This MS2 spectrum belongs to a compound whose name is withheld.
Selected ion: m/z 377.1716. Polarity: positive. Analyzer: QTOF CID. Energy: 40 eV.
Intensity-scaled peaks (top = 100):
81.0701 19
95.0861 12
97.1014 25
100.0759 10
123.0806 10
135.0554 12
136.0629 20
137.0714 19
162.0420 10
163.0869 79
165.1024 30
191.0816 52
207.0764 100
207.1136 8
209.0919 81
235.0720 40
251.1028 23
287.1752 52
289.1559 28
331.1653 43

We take [M+H]+, so the intact neutral weighs 377.1716 - 1.0073 = 376.1643 Da.
Taking C19H24N2O6 from the 94 candidates at 10 ppm (+2.4 ppm error, RDBE 9).
Breaking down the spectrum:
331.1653 C18H23N2O4+, loss of formic acid (or H2O + CO) (CH2O2)
287.1752 C17H23N2O2+, loss of C2H2O4
235.0720 C11H11N2O4+, loss of C8H14O2
209.0919 C10H13N2O3+, loss of C9H12O3
207.0764 C10H11N2O3+, loss of C9H14O3
191.0816 C10H11N2O2+, loss of C9H14O4
163.0869 C9H11N2O+, loss of C10H14O5
Substructures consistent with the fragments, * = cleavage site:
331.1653 *C1(CC(=O)Nc2ccc(N3CCOC3=O)c(OC)c2)CCCCC1
235.0720 *C(=O)Nc1ccc(N2CCOC2=O)c(OC)c1
209.0919 *Nc1ccc(N2CCOC2=O)c(OC)c1
207.0764 *Nc1ccc(N2CCOC2=O)c(OC)c1
In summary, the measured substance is C1COC(=O)N1c1ccc(NC(=O)CC2(C(=O)O)CCCCC2)cc1OC, of composition C19H24N2O6.
